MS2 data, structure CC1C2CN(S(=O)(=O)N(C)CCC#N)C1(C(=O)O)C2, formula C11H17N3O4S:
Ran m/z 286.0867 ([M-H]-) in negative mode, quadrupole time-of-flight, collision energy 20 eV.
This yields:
233.0600 100 C8H13N2O4S-
189.0697 31 C7H13N2O2S-
286.0861 24 C11H16N3O4S-
140.0719 16 C7H10NO2-
109.0074 9 CH5N2O2S-
147.0233 9 C4H7N2O2S-
109.9915 5
93.9962 5 CH4NO2S-
202.0182 4 C7H8NO4S-
123.0455 3 C7H7O2-
158.0271 3 C6H8NO2S-
CCS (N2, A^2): 158.3
